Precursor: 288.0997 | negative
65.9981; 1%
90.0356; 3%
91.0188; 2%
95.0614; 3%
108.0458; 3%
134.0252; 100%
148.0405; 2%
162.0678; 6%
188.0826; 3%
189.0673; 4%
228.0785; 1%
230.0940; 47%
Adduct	[M-H]-
Candidate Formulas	C11H16FN3O5 (-1.5 ppm), C14H15N3O4 (+2.5 ppm), C9H21FNO6P (-7.2 ppm); 32 CHNOPSFCl formulas within 10 ppm
Formula	C14H15N3O4
Fragments	230.0940 C12H12N3O2-; 188.0826 C10H10N3O-; 134.0252 C7H4NO2-
Smiles	Cc1cc(C(=O)Nc2cccc(OCC(=O)O)c2)n(C)n1
Instrument	Bruker timsTOF Pro 2
Collision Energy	40 eV
Ccs	176.4
